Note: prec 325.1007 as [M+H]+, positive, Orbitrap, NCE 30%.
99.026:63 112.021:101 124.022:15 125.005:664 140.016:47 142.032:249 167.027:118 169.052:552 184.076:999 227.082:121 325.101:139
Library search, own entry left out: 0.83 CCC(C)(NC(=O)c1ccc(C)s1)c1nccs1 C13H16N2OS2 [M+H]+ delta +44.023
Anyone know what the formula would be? C18H16N2O2S
Which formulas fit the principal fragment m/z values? 227.082 C13H11N2O2+; 184.076 C12H10NO+; 169.052 C11H7NO+; 167.027 C7H7N2OS+; 142.032 C6H8NOS+; 125.005 C6H5OS+; 112.021 C5H6NS+; 99.026 C5H7S+
Structure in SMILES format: COc1ccc(C=NNC(=O)c2sccc2C)c2ccccc12
Compound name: N'-[(4-methoxy-1-naphthyl)methylene]-3-methyl-2-thiophenecarbohydrazide
